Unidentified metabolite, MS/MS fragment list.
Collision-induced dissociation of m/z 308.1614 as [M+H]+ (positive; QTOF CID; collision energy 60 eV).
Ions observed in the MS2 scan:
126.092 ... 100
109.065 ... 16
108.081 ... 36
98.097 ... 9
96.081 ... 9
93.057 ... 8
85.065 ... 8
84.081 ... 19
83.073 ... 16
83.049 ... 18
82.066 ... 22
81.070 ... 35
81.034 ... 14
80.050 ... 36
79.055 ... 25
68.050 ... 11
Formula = C15H21N3O4
Groups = carboxylic acid; urea; piperidine
Smiles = O=C(NCc1cc(C2CC2)no1)N1CCCC(CC(=O)O)C1
Name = 2-(1-{[(3-cyclopropyl-1,2-oxazol-5-yl)methyl]carbamoyl}piperidin-3-yl)acetic acid
